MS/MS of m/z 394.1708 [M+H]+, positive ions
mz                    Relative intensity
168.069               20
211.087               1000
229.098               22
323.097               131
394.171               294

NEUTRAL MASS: 393.1623
FORMULA: C21H23N5OS
PRECURSOR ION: C21H24N5OS+
FRAGMENTS: 323.097 C17H15N4OS+; 211.087 C13H11N2O+
NEUTRAL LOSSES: C4H9N (pyrrolidine) to 323.097
SMILES: O=C(Nc1nc(CN2CCCC2)cs1)c1cc(C2CC2)nn1-c1ccccc1
INSTRUMENT: Bruker timsTOF Pro 2
COLLISION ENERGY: 20/40/60 eV combined
CCS: 207.6
